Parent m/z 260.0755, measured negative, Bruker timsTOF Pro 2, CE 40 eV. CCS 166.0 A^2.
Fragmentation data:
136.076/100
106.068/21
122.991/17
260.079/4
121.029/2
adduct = [M-H]-
neutral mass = 261.0823
precursor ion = C14H14NO2S-
fragments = 136.076 C8H10NO-; 122.991 C6H3OS-
formula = C14H15NO2S
rdbe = 8
groups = amide, methoxy, benzene ring, thiophene
smiles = COCc1cccc(NC(=O)Cc2ccsc2)c1
